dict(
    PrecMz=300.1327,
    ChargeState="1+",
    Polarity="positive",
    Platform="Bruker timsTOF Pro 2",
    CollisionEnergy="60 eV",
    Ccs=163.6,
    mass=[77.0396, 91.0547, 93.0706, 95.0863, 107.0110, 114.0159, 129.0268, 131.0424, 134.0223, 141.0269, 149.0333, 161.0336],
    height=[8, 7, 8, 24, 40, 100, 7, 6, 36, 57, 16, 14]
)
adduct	[M+H]+
candidate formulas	C14H16F3N3O (+2.9 ppm), C14H19F2N3S (-4.5 ppm), C10H23FN3O2PS (+7.2 ppm), C9H23ClN5O2P (-7.9 ppm); 32 CHNOPSFCl formulas within 10 ppm
formula	C14H16F3N3O
precursor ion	C14H17F3N3O+
fragments	161.0336 C6H4F3N2+; 149.0333 C5H4F3N2+; 95.0863 C7H11+
groups	amide, pyrimidine, trifluoromethyl
smiles	O=C(NCc1nccc(C(F)(F)F)n1)C(C1CC1)C1CC1
name	2,2-dicyclopropyl-N-{[4-(trifluoromethyl)pyrimidin-2-yl]methyl}acetamide
